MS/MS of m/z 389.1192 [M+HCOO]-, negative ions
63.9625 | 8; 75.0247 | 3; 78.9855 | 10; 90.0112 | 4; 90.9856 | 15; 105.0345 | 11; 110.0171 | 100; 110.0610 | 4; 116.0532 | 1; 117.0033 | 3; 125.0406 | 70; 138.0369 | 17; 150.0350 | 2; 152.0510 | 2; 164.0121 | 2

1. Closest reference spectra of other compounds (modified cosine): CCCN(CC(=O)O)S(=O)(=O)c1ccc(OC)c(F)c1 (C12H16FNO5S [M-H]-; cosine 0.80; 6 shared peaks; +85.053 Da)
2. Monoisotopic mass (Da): 344.1206
3. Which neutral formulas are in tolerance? C15H21FN2O4S (+1.1 ppm), C18H18ClFN4 (+1.7 ppm), C9H25N6O2PS2 (-2.3 ppm), C10H16F4N6O3 (-2.9 ppm), C12H23Cl2FN4O2 (+8.1 ppm); 77 CHNOPSFCl formulas within 10 ppm
4. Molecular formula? C15H21FN2O4S
5. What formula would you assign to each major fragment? 125.0406 C7H6FO-; 110.0171 C6H3FO-; 90.9856 C2H3O2S-
6. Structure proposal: COc1ccc(CN(C)C(=O)NCC2CCS(=O)(=O)C2)cc1F
7. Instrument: Bruker timsTOF Pro 2
8. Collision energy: 60 eV
9. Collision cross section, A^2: 189.7
